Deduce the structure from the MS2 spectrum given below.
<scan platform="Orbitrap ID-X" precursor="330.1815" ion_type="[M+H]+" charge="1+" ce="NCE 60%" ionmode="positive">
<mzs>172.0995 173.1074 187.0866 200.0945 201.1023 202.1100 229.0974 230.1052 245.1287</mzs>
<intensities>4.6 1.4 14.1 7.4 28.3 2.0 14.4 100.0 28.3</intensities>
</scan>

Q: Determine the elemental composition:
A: C18H23N3O3
Q: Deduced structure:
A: c1(OC)cc(OC)c2nc(C)c3c(c2c1)CN(C(=O)NC(C)C)C3
